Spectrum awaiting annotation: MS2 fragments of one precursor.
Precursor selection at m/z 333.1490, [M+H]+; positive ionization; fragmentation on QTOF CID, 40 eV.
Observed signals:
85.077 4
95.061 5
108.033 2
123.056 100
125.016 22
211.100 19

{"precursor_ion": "C17H22ClN4O+", "formula": "C17H21ClN4O", "smiles": "CCc1[nH]ncc1C(=O)N1CCN(Cc2cccc(Cl)c2)CC1"}
